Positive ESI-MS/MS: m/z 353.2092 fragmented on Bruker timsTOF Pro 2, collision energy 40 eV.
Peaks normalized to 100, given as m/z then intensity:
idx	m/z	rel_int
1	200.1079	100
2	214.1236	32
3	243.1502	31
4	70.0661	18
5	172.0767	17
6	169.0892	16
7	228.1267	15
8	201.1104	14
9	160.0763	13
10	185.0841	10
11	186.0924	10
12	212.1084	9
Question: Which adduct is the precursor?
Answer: [M+H]+
Question: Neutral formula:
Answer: C19H24N6O
Question: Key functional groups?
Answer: methoxy, tertiary amine, benzene ring, indole, piperidine
Question: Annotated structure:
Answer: COc1ccc2[nH]cc(C3CCN(Cc4nnnn4C4CC4)CC3)c2c1
